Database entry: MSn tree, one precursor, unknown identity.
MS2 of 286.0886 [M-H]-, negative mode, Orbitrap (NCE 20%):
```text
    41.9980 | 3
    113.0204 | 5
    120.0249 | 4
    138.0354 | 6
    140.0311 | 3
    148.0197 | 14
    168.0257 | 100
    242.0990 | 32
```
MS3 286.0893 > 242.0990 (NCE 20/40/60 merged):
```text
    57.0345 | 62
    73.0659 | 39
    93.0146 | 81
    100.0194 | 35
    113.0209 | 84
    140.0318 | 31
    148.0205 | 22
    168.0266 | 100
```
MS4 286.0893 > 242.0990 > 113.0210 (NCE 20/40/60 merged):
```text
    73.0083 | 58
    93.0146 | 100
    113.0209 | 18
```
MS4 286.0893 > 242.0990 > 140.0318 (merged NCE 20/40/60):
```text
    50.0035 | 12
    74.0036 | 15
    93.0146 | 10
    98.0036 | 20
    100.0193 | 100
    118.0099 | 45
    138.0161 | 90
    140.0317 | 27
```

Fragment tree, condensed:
C13H14F2NO4- -(CO2)-> C12H14F2NO2- -(C6H11NO2)-> C6H3F2-
C13H14F2NO4- -(CO2)-> C12H14F2NO2- -(C5H10O2)-> C7H4F2N-
Question: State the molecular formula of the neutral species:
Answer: C13H15F2NO4
Question: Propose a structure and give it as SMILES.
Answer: CC(C)(C)OC(=O)NC(C(=O)O)c1ccc(F)cc1F
